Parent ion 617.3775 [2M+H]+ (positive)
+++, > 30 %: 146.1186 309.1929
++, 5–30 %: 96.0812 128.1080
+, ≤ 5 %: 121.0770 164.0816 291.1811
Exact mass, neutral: 308.1848. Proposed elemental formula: C15H24N4O3. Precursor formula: C30H49N8O6+. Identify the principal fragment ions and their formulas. 309.1929 C15H25N4O3+, 291.1811 C15H23N4O2+, 146.1186 C7H16NO2+, 128.1080 C7H14NO+, 121.0770 C7H9N2+, 96.0812 C6H10N+. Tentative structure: COCC1(O)CCN(C(=O)NC2CCc3cn[nH]c3C2)CC1. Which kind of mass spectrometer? Bruker timsTOF Pro 2. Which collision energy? stepped 20/40/60 eV. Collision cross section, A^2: 238.8.
